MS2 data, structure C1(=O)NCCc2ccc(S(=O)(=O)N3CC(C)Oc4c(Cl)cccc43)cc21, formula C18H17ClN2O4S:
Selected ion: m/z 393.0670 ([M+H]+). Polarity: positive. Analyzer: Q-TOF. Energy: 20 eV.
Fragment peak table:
Product m/z, Int.
393.0677, 100
329.1059, 5
294.1366, 3
293.1289, 2
212.0386, 12
184.0434, 6
183.0452, 42
182.0376, 69
154.0065, 8
147.0684, 3
146.0608, 2
Ion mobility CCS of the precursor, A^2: 178.7
